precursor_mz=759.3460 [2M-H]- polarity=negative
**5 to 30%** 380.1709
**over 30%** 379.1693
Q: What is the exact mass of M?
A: 380.1770
Q: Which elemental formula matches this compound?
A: C19H28N2O4S
Q: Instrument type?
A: Bruker timsTOF Pro 2
Q: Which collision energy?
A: 20 eV
Q: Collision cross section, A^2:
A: 264.0
